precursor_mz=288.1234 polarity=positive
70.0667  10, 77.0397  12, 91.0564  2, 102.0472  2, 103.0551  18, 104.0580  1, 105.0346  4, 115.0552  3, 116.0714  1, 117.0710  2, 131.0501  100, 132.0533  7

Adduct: [M+H]+
Candidate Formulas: C8H19ClFN5O3 (+0.3 ppm), C7H19FN5O4P (+0.9 ppm), C16H17NO4 (+1.3 ppm), C13H18FNO5 (-2.7 ppm), C6H19Cl2N9 (+7.2 ppm); 31 CHNOPSFCl formulas within 10 ppm
Formula: C16H17NO4
Fragments: 131.0501 C9H7O+; 105.0346 C7H5O+; 103.0551 C8H7+; 77.0397 C6H5+; 70.0667 C4H8N+
Smiles: O=C(O)C1CCCN1C(=O)CCc1cc2ccccc2o1
Name: (2R)-1-[3-(1-benzofuran-2-yl)propanoyl]pyrrolidine-2-carboxylic acid
Instrument: Bruker timsTOF Pro 2
Collision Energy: 60 eV
Ccs: 165.2
